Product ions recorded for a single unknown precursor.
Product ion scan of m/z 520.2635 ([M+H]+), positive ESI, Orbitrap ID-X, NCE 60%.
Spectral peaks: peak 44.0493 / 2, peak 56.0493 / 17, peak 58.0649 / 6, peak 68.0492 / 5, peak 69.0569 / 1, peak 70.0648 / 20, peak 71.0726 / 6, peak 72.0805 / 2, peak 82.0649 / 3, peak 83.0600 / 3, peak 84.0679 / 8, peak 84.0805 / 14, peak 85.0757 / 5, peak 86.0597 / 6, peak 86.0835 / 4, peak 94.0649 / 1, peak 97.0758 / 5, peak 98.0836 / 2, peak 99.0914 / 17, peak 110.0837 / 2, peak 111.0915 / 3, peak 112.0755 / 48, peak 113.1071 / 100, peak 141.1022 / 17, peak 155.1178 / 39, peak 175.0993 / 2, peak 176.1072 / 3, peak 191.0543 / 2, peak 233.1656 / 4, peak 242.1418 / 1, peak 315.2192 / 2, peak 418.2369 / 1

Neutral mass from [M+H]+: 520.2635 - 1.0073 = 519.2562 Da.
113 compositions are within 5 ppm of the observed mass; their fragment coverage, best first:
C23H37N9OS2 0.0 ppm, 100%
C19H34FN9O7 -0.6 ppm, 100%
C28H31F2N7O +0.8 ppm, 100%
C25H32F3N7O2 -1.4 ppm, 100%
C22H33N9O6 +1.6 ppm, 100%
Both C25H32F3N7O2 and C22H33N9O6 annotate the same product ions, yet the formula is C25H32F3N7O2 (-1.4 ppm, RDBE 12).
Product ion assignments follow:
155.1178 C8H15N2O+, loss of C17H18F3N5O
141.1022 C7H13N2O+, loss of C18H20F3N5O
113.1071 C6H13N2+, loss of C19H20F3N5O2
112.0755 C6H10NO+, loss of C19H23F3N6O
99.0914 C5H11N2+, loss of C20H22F3N5O2
84.0805 C5H10N+, loss of C20H23F3N6O2; tetrahydropyridinium (piperidine type)
84.0679 C4H8N2+, loss of C21H25F3N5O2
70.0648 C4H8N+, loss of C21H25F3N6O2
56.0493 C3H6N+, loss of C22H27F3N6O2
Fragment-to-structure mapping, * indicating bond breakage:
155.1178 *CCN1CCN(C(C)=O)CC1
141.1022 *CN1CCN(C(C)=O)CC1
113.1071 *CCN1CCN(*)CC1
112.0755 *CCN(CC*)C(C)=O
Identified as CC(=O)N1CCN(CCOc2ccc(C3CCN(C4=Nn5c(nnc5C(F)(F)F)CC4)CC3)cc2)CC1 (molecular formula C25H32F3N7O2).
Which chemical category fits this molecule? Organoheterocyclic compounds > Piperidines > Phenylpiperidines
